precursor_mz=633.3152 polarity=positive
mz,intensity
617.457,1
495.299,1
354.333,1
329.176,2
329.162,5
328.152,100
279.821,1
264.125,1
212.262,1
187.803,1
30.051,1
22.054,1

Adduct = [2M+Na]+
Formula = C17H23NO4
Fragments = 328.152 C17H23NNaO4+
Smiles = CCc1ccccc1C(=O)N1CCCC(COC)(C(=O)O)C1
Name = 1-(2-ethylbenzoyl)-3-(methoxymethyl)piperidine-3-carboxylic acid
Instrument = Bruker timsTOF Pro 2
Collision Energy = 40 eV
Ccs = 291.4
